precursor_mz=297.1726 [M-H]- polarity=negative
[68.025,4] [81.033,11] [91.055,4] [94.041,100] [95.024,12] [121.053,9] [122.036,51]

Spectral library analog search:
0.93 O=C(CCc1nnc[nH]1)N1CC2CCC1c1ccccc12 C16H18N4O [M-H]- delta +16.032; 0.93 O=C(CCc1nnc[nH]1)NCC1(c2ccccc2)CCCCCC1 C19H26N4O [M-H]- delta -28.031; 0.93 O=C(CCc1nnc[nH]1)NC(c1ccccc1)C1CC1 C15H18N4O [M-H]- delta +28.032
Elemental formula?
C17H22N4O
Report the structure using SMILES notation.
O=C(CCc1nnc[nH]1)NC1(Cc2ccccc2)CCCC1
Which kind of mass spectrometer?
Bruker timsTOF Pro 2
Collision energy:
60 eV
CCS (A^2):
171.7
